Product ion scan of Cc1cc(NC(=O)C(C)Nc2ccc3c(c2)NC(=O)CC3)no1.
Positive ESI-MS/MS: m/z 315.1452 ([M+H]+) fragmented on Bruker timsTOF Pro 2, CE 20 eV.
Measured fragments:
mz,intensity
99.056,61
189.103,999
214.098,22
217.098,194
